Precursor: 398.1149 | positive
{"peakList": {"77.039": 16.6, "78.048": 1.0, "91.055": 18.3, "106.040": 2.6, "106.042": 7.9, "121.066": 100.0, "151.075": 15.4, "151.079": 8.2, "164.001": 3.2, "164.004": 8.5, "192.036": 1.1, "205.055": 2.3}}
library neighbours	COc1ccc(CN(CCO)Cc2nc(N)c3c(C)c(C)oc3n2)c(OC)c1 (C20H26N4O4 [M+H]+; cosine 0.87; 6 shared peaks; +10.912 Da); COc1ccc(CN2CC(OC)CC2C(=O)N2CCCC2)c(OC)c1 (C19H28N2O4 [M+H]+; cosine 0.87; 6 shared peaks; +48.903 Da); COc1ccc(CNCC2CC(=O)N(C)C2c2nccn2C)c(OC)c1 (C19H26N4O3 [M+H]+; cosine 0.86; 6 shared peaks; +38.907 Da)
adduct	[M+Na]+
formula	C18H21N3O4S
precursor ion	C18H21N3NaO4S+
fragments	151.075 C9H11O2+, 121.066 C8H9O+, 91.055 C7H7+, 77.039 C6H5+
rdbe	10
smiles	COc1ccc(CN(C(=O)c2csc(NC(C)=O)n2)C2CC2)c(OC)c1
instrument	Bruker timsTOF Pro 2
collision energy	60 eV
ccs	196.0
